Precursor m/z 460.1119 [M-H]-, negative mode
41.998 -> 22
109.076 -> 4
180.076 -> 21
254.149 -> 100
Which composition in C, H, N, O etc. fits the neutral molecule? C19H25ClFN3O5S. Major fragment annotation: 41.998 CNO-. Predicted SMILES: CCC(C)C(NC(=O)OC(C)(C)C)c1nnc(S(=O)(=O)Cc2c(F)cccc2Cl)o1. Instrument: Orbitrap ID-X. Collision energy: 20% (normalized).
